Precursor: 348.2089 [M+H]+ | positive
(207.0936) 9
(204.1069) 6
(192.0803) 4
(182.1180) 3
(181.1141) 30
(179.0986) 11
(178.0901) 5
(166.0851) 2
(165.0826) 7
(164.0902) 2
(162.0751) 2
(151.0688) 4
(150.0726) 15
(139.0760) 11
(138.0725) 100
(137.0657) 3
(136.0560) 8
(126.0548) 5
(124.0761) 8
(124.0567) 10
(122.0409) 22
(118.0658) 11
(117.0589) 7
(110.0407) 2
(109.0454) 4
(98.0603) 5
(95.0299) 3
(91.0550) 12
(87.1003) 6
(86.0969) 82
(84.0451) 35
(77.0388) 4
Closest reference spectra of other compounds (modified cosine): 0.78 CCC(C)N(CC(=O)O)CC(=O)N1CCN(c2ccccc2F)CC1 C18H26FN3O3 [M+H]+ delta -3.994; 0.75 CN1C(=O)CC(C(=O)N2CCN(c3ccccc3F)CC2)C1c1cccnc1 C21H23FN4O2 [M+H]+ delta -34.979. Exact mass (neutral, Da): 347.2009. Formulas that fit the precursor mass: C19H26FN3O2 (+2.1 ppm), C12H23F2N9O (+6.5 ppm), C17H25F4N3 (+9.1 ppm), C18H34ClNOS (-9.6 ppm); 29 CHNOPSFCl formulas within 10 ppm. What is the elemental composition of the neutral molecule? C19H26FN3O2. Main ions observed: 181.1141 C10H14FN2+, 179.0986 C10H12FN2+, 150.0726 C9H9FN+, 138.0725 C8H9FN+, 124.0567 C7H7FN+, 122.0409 C7H5FN+, 86.0969 C5H12N+, 84.0451 C4H6NO+. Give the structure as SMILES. CC(C)CN1CC(C(=O)N2CCN(c3ccccc3F)CC2)CC1=O. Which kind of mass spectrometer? Bruker timsTOF Pro 2. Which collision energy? 60 eV. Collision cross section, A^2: 187.4.
